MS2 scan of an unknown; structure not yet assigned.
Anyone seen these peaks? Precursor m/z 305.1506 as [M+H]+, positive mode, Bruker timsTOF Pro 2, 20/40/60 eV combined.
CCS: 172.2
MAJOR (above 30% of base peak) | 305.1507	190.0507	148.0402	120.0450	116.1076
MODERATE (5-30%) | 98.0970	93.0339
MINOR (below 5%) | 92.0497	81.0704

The [M+H]+ assignment implies a neutral mass of 305.1506 - 1.0073 = 304.1433 Da.
The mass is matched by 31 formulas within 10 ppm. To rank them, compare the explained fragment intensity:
C16H20N2O4 +3.3 ppm, 100%
C14H22F2N2OS +4.1 ppm, 74%
C9H17FN8O3 +8.4 ppm, 74%
C9H20N8O2S +1.1 ppm, 61%
Most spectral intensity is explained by C16H20N2O4; it sits at +3.3 ppm with RDBE 8.
Subformula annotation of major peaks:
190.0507 C10H8NO3+, loss of C6H13NO
148.0402 C8H6NO2+, loss of C8H15NO2
120.0450 C7H6NO+, loss of C9H15NO3
116.1076 C6H14NO+, loss of C10H7NO3
98.0970 C6H12N+, loss of C10H9NO4
93.0339 C6H5O+, loss of C10H16N2O3
Give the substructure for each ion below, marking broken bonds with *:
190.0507 *C(=O)CC1Oc2ccccc2NC1=O
148.0402 *C1Oc2ccccc2NC1=O
120.0450 *C(=O)Nc1ccccc1*
116.1076 *N1CC(O)C(C)(C)C1
Correct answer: CC1(C)CN(C(=O)CC2Oc3ccccc3NC2=O)CC1O with formula C16H20N2O4
